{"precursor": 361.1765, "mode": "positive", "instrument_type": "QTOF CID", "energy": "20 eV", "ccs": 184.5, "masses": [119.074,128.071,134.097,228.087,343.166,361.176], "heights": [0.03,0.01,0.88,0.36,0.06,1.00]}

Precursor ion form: [M+H]+. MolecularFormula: C19H24N2O5. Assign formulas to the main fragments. 343.166 C19H23N2O4+, 228.087 C10H14NO5+, 134.097 C9H12N+, 119.074 C8H9N+. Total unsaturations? 9. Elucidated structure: CCc1ccccc1N1CC(C(=O)N2CCOC(CC(=O)O)C2)CC1=O.
